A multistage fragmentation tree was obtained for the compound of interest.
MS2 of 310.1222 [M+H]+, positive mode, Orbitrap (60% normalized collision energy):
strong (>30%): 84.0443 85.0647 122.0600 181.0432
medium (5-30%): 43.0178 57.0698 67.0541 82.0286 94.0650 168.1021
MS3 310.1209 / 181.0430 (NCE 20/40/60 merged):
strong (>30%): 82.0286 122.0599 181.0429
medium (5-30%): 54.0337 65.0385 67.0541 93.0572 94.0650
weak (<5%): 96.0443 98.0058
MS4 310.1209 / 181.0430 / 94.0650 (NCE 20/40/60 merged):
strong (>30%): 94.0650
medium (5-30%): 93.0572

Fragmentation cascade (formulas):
C14H20N3O3S+, minus C6H11NO2 gives C8H9N2OS+, minus C2HNOS gives C6H8N+
Q: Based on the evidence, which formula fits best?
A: C14H19N3O3S
Q: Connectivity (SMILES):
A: C1COC(CNC(=O)CC2CSc3ncc(C)c(=O)n32)C1
